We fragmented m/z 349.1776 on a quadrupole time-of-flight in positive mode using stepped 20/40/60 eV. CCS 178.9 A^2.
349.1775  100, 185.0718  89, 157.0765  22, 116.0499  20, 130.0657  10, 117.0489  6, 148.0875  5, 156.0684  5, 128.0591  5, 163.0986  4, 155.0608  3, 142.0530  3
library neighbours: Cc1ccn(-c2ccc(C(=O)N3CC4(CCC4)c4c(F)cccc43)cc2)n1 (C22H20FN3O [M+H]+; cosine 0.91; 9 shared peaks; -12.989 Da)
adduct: [M+H]+
candidate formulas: C19H20N6O (+1.3 ppm), C18H24F4O2 (-2.6 ppm), C14H20F4N6 (+5.1 ppm), C21H26F2S (-5.8 ppm), C15H26ClFN4O2 (-7.2 ppm); 54 CHNOPSFCl formulas within 10 ppm
formula: C19H20N6O
fragments: 185.0718 C11H9N2O+, 157.0765 C10H9N2+, 148.0875 C8H10N3+, 130.0657 C9H8N+, 116.0499 C8H6N+
groups: amide; benzene ring; pyrazole
smiles: CNc1cc2c(nn1)CCN(C(=O)c1ccc(-n3nccc3C)cc1)C2
name: N-methyl-6-[4-(5-methyl-1H-pyrazol-1-yl)benzoyl]-5H,6H,7H,8H-pyrido[4,3-c]pyridazin-3-amine
